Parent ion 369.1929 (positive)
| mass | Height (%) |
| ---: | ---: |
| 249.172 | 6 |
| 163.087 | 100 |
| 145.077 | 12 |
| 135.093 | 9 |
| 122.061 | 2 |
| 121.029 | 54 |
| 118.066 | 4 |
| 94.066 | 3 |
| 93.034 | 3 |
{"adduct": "[M+H]+", "formula": "C20H24N4O3", "smiles": "Cc1ncc(C(=O)N2CCN(C(=O)c3ccc(O)cc3)CC2)c(C(C)C)n1", "instrument": "Bruker timsTOF Pro 2", "collision_energy": "40 eV", "ccs": "194.0"}
